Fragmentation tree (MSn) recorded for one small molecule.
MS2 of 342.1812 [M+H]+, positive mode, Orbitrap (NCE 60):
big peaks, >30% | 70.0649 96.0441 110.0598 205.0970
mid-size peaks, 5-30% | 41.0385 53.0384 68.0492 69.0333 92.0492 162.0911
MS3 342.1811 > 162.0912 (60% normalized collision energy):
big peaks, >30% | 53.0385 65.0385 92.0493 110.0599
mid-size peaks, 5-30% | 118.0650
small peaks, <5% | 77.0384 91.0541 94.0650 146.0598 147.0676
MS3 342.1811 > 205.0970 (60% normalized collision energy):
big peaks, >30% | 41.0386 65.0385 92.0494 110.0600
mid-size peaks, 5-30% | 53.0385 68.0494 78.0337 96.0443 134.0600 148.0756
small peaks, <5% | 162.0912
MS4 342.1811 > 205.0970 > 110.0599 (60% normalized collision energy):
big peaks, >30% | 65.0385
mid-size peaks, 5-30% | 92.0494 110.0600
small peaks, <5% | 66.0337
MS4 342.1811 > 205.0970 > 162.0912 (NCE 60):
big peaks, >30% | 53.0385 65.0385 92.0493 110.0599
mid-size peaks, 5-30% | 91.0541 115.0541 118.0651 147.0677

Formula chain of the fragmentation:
C19H24N3O3+ -(C9H12N2O2)-> C10H12NO+
C19H24N3O3+ -(C8H11NO)-> C11H13N2O2+ -(C5H5NO)-> C6H8NO+
C19H24N3O3+ -(C8H11NO)-> C11H13N2O2+ -(CHNO)-> C10H12NO+
Chemical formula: C19H23N3O3. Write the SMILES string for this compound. CCOc1ccccc1NC(=O)N1CCC(Oc2ccc(C)cn2)C1.
